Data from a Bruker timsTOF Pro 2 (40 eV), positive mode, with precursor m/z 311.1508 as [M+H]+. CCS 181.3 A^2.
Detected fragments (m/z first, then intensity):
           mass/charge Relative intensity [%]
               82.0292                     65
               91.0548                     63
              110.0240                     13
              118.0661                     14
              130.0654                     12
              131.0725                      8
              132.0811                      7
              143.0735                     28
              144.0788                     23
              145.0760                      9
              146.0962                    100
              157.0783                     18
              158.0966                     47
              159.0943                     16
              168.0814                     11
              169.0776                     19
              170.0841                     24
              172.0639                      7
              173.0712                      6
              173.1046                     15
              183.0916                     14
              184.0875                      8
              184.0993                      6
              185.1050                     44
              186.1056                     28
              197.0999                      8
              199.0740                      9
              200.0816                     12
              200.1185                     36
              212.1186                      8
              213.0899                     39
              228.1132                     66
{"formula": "C17H18N4O2", "groups": "amide; benzene ring; pyrazole", "smiles": "CCc1c(NC(=O)c2cc(C)no2)cnn1-c1cccc(C)c1"}
